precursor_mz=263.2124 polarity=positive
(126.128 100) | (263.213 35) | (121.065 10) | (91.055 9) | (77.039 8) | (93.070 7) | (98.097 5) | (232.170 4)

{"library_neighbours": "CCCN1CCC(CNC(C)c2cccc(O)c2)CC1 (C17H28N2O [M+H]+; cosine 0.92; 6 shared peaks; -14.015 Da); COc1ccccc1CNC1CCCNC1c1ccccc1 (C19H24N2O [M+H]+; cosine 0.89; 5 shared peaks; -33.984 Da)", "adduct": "[M+H]+", "formula": "C16H26N2O", "fragments": "126.128 C8H16N+, 121.065 C8H9O+, 93.070 C7H9+, 91.055 C7H7+, 77.039 C6H5+", "smiles": "CN1CCC(C)(CNCc2ccc(CO)cc2)CC1", "instrument": "Bruker timsTOF Pro 2", "collision_energy": "stepped 20/40/60 eV", "ccs": "161.1"}
